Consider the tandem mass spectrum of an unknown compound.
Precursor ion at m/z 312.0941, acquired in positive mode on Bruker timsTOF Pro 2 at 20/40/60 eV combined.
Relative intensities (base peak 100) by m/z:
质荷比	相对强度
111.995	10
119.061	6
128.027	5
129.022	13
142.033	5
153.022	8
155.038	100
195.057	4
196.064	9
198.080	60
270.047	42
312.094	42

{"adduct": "[M+H]+", "formula": "C14H18ClN3OS", "smiles": "C=CCSCC(=O)N1CCN(c2ncccc2Cl)CC1"}
